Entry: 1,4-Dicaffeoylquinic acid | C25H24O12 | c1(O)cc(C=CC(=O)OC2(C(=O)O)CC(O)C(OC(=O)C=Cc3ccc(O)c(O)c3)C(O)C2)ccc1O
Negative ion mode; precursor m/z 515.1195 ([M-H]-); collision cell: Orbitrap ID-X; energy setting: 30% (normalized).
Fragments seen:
- abundant (above 30% of base peak): 173.0447 [C7H9O5-]	179.0341 [C9H7O4-]	203.0340 [C11H7O4-]	255.0654 [C15H11O4-]	353.0868 [C16H17O9-]
- less abundant (5-30%): 135.0445 [C8H7O2-]	161.0237 [C9H5O3-]	191.0552 [C7H11O6-]	299.0552 [C16H11O6-]
- low abundance (below 5%): 155.0340 [C7H7O4-]	317.0651 [C16H13O7-]	335.0758 [C16H15O8-]
